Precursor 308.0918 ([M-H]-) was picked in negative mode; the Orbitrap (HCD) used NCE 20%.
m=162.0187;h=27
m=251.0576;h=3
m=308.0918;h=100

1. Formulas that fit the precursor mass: C12H16N5O3P (0.0 ppm), C18H15NO4 (-3.3 ppm), C9H17FN5O4P (-3.7 ppm); 26 CHNOPSFCl formulas within 5 ppm
2. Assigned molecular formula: C18H15NO4
3. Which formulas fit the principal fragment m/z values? 251.0576 C15H9NO3-, 162.0187 C8H4NO3-
4. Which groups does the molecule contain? ketone, benzene ring, pyridine
5. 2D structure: CC(=O)CC(c1ccccc1)c1c(O)c2ncccc2oc1=O
